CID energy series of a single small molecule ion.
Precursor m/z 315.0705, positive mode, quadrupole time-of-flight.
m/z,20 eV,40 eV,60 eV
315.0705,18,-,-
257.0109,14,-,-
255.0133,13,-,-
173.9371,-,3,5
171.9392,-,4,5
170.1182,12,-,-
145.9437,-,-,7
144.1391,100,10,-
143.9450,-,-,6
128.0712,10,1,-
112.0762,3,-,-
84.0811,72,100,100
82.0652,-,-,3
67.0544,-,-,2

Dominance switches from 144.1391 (C8H18NO+) to 84.0811 (C5H10N+) across the collision energy range.
{"adduct": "[M+H]+", "formula": "C13H19BrN2O2", "smiles": "CCCOC1CCCN(C(=O)c2cc(Br)c[nH]2)C1"}
